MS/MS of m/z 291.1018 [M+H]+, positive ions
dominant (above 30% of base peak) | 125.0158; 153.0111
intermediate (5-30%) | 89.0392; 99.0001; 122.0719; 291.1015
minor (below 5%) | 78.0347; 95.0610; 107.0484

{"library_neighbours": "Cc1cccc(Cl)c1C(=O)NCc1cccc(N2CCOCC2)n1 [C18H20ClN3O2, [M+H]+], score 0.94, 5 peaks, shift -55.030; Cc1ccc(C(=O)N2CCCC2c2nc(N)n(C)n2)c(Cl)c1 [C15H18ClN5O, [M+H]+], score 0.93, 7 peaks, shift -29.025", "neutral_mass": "290.0934", "formula": "C14H15ClN4O", "fragments": "153.0111 C8H6ClO+; 125.0158 C7H6Cl+; 122.0719 C6H8N3+; 89.0392 C7H5+", "groups": "amide; benzene ring; aryl chloride", "name": "4-chloro-2-methyl-N-[1-(4H-1,2,4-triazol-3-yl)cyclobutyl]benzamide", "smiles": "Cc1cc(Cl)ccc1C(=O)NC1(c2nnc[nH]2)CCC1", "instrument": "Bruker timsTOF Pro 2", "collision_energy": "20/40/60 eV combined", "ccs": "169.2"}
